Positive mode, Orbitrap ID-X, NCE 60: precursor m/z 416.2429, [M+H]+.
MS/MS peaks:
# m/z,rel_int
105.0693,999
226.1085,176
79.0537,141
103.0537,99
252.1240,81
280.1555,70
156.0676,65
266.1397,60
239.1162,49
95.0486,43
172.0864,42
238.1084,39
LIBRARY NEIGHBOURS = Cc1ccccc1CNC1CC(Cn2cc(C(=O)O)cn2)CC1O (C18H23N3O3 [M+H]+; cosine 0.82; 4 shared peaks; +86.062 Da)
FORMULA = C25H29N5O
GROUPS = methoxy; benzene ring; indole; pyrrolidine
SMILES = c1cccc2c1c(-c1nnc(N3CCC(COC)C3)n1CCc1ccccc1)cn2C
